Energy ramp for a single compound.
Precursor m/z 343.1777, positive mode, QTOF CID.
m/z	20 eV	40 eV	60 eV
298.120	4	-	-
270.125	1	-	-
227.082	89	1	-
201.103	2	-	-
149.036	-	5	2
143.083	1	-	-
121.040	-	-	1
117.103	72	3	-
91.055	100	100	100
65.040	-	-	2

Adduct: [M+H]+. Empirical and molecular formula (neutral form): C18H22N4O3. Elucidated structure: CC(NC(=O)Nc1ccnc(OCc2ccccc2)c1)C(=O)N(C)C.
